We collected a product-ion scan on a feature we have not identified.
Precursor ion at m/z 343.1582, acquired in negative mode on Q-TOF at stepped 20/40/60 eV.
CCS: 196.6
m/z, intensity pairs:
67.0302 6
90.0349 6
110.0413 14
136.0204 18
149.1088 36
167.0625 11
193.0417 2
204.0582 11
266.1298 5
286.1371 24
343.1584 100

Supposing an [M-H]- ion, M works out to 343.1582 + 1.0073 = 344.1655 Da.
Elemental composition C18H21FN4O2 (+1.8 ppm, RDBE 10), picked from 56 formulas within 10 ppm.
Proposed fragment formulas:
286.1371 C16H17FN3O-, loss of C2H3NO
204.0582 C10H7FN3O-, loss of C8H13NO
167.0625 C8H8FN2O-, loss of C10H12N2O
149.1088 C9H13N2-, loss of C9H7FN2O2
136.0204 C7H3FNO-, loss of C11H17N3O
110.0413 C6H5FN-, loss of C12H15N3O2
67.0302 C3H3N2-, loss of C15H17FN2O2
Fragment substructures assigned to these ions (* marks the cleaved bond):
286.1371 *c1cc(NC(=O)c2cnn(C3CCCCC3)c2)ccc1F
204.0582 *c1cc(NC(=O)c2cnn(*)c2)ccc1F
167.0625 *Nc1ccc(F)c(C(=O)NC)c1
149.1088 *c1cnn(C2CCCCC2)c1
Structure: CNC(=O)c1cc(NC(=O)c2cnn(C3CCCCC3)c2)ccc1F (C18H21FN4O2).
